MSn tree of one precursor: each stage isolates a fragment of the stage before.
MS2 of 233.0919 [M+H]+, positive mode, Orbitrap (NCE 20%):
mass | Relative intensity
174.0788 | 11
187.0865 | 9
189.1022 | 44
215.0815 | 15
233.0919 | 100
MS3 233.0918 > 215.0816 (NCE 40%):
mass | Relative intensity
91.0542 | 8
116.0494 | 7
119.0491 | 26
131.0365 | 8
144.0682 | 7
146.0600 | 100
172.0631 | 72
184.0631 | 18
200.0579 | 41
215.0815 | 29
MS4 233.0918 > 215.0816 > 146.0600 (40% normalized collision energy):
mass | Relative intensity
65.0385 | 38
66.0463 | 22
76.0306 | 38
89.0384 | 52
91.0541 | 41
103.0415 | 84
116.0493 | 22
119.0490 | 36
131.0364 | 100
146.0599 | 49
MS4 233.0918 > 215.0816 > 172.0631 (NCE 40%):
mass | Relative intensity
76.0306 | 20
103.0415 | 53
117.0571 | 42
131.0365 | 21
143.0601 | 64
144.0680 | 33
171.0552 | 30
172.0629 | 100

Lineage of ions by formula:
C12H13N2O3+ -(H2O)-> C12H11N2O2+ -(C2H3O)-> C10H8N2O+
FORMULA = C12H12N2O3
SMILES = COc1ccc(-n2nc(C(=O)O)cc2C)cc1
